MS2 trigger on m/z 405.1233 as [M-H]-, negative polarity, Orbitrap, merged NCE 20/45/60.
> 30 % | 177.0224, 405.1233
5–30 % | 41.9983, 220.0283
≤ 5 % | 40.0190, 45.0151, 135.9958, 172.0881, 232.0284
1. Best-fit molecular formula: C21H19ClN6O
2. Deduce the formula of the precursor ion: C21H18ClN6O-
3. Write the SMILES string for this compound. O=C(c1cc(-c2ccc(Cl)cc2)n[nH]1)N1CCCC(c2nnc3ccccn23)C1
